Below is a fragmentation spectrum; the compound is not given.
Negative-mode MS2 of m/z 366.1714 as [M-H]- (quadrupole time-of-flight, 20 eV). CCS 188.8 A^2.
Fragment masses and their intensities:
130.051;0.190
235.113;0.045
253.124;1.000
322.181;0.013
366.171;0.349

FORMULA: C22H25NO4
SMILES: c1cccc(CC(CC(=O)N2CCOCC2C(=O)O)Cc2ccccc2)c1
